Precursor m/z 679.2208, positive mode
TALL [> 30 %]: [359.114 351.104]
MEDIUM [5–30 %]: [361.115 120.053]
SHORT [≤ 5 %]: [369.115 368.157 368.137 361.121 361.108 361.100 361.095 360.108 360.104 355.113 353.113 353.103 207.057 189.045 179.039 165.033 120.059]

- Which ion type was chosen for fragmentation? [2M+Na]+
- Mass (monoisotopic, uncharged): 328.1147
- State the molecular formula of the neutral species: C14H15F3N4O2
- Key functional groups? methoxy, urea, benzene ring, pyrazole, trifluoromethyl
- Connectivity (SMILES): n1c(NC(=O)NC(c2ccc(OC)cc2)C(F)(F)F)ccn1C
- MS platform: Bruker timsTOF Pro 2
- Energy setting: 60 eV
- Collision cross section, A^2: 248.7
